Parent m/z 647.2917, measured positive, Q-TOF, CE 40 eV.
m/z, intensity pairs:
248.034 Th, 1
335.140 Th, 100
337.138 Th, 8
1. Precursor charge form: [2M+Na]+
2. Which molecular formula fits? C15H24N2O3S
